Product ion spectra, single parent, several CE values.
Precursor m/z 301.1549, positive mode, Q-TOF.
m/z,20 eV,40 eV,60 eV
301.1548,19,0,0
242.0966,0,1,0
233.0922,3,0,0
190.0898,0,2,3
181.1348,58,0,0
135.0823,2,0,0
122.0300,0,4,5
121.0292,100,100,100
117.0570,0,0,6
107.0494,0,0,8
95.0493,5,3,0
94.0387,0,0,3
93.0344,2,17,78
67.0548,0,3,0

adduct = [M+H-CH3OH]+
fragments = 181.1348 C10H17N2O+; 121.0292 C7H5O2+; 93.0344 C6H5O+
formula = C18H24N2O4
smiles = C1CN(C(=O)C(C)(OC)C2CC2)CCN1C(=O)c1ccc(O)cc1
